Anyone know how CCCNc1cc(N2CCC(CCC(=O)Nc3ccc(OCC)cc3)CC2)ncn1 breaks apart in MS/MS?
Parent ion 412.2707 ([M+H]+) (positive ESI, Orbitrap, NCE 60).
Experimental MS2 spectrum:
ABUNDANT, over 30%: m/z 138.091 [C8H12NO+]	153.113 [C7H13N4+]	165.113 [C8H13N4+]	191.129 [C10H15N4+]	257.176 [C15H21N4+]	275.187 [C15H23N4O+]
LESS ABUNDANT, 5 to 30%: m/z 57.045	137.095 [C7H11N3+]	177.113 [C9H13N4+]	179.129 [C9H15N4+]	219.160 [C12H19N4+]	229.144 [C13H17N4+]	233.177	247.156 [C13H19N4O+]	247.192 [C14H23N4+]
